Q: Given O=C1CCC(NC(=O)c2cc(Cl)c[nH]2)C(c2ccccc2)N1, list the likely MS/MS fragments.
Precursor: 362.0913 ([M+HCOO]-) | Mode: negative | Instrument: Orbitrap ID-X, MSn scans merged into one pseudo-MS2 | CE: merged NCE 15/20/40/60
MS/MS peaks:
<pre>
316.086 | 94 [C16H15ClN3O2-]
143.002 | 100 [C5H4ClN2O-]
124.991 | 3 [C5H2ClN2-]
99.996 | 41 [C4H3ClN-]
41.998 | 37 [CNO-]
</pre>
